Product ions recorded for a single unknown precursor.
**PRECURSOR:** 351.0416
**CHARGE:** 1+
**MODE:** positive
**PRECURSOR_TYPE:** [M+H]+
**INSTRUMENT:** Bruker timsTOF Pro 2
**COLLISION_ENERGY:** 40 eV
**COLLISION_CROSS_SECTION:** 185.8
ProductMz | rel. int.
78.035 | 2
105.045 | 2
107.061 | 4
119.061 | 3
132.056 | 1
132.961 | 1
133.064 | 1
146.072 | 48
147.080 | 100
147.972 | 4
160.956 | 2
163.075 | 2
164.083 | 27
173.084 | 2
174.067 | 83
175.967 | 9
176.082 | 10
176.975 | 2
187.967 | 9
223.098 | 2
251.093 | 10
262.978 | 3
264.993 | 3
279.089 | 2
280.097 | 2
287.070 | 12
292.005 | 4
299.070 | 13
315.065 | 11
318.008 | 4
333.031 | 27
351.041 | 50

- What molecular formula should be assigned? C15H12Cl2N4O2
- SMILES: n1c(C)c2cc(C(=O)Nc3cc(Cl)c(Cl)cc3O)cnc2n1C
